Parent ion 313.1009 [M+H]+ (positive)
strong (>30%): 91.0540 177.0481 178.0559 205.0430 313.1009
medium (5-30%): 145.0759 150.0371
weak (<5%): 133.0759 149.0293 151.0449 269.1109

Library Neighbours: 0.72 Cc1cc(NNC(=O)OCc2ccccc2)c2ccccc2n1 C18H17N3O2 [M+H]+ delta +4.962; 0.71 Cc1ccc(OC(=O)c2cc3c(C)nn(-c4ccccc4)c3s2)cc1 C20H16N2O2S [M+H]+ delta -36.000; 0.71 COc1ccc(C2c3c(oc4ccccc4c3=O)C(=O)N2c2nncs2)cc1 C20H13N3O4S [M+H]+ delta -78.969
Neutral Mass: 312.0932
Candidate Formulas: C11H15F3N2O5 (+1.0 ppm), C17H16N2O2S (+1.2 ppm), C6H16ClF3N6O3 (+3.8 ppm), C22H13FO (-4.5 ppm); 28 CHNOPSFCl formulas within 5 ppm
Formula: C17H16N2O2S
Precursor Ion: C17H17N2O2S+
Fragments: 205.0430 C10H9N2OS+, 178.0559 C9H10N2S+, 177.0481 C9H9N2S+
Diagnostic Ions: 91.0540 = benzyl/tropylium
Smiles: Cc1cc(C)c2c(N)c(C(=O)OCc3ccccc3)sc2n1
Instrument: Orbitrap ID-X
Collision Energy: NCE 20/45/60 merged
